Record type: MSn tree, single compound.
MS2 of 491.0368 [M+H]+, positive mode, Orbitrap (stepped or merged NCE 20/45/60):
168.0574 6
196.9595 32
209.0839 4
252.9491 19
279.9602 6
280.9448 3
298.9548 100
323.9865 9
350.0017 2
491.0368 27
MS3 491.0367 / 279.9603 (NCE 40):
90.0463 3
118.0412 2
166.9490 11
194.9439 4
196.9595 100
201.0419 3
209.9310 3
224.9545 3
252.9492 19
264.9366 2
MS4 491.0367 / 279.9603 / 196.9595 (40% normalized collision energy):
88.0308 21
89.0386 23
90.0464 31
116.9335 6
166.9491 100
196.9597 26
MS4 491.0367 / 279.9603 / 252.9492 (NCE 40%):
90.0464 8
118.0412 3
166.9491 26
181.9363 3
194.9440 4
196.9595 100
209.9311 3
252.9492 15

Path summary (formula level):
C22H21BrClN2O4+, minus C11H14ClNO gives C11H7BrNO3+, minus C3HNO2 gives C8H6BrO+
C22H21BrClN2O4+, minus C11H14ClNO gives C11H7BrNO3+, minus CHN gives C10H6BrO3+
formula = C22H20BrClN2O4
smiles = c1(C(=O)N2CCN(c3ccc(C)c(Cl)c3)CC2)cc2cc(Br)cc(OC)c2oc1=O
